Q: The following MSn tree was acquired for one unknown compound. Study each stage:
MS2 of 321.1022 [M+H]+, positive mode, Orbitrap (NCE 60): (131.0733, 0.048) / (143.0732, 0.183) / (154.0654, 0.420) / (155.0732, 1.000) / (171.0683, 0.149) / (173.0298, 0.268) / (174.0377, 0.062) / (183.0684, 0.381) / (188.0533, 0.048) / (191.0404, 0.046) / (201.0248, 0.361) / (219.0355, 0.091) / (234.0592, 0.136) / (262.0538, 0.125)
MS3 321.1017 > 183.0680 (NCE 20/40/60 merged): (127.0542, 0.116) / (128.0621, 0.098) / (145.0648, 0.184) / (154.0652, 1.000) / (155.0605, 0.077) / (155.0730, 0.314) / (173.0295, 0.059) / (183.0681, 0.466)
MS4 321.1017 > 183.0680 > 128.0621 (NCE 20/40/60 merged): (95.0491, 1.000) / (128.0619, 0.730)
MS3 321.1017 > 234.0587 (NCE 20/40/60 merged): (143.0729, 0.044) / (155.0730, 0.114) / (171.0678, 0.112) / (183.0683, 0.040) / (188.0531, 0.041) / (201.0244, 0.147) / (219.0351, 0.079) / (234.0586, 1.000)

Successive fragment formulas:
C14H17N4O3S+ -(C2H8N3O2S)-> C12H9NO+ -(C2HNO)-> C10H8+
C14H17N4O3S+ -(C2H5N3O)-> C12H12NO2S+
formula: C14H16N4O3S
class: Organoheterocyclic compounds > Pyrroles > Substituted pyrroles
smiles: c1ccn(-c2cc(C)c(C(=O)N=C(N)N)cc2S(C)(=O)=O)c1
name: Eniporide
